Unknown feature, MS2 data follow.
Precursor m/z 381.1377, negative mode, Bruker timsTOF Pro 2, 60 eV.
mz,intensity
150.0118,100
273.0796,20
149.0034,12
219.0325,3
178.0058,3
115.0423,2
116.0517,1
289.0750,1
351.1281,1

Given [M-H]-, one obtains M = 381.1377 + 1.0073 = 382.1450 Da.
10 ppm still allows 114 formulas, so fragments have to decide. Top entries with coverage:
C15H22F4N4OS -0.2 ppm, 100%
C22H23ClN2O2 +0.4 ppm, 100%
C17H20F2N4O4 -0.7 ppm, 100%
C21H23N2O3P +0.9 ppm, 100%
C20H19FN4O3 +2.2 ppm, 100%
C22H23ClN2O2 and C17H20F2N4O4 explain the fragments about equally well. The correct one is C22H23ClN2O2 (+0.4 ppm, RDBE 12).
Assigned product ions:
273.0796 C15H14ClN2O-, loss of C7H8O
150.0118 C8H5ClN-, loss of C14H17NO2
149.0034 C8H4ClN-, loss of C14H18NO2
Putative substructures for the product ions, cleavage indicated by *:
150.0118 *c1[nH]c2ccccc2c1Cl
149.0034 *c1[nH]c2ccccc2c1Cl
All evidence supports C22H23ClN2O2 with the connectivity O=C(c1[nH]c2ccccc2c1Cl)N1CCCC(CO)(Cc2ccccc2)C1.
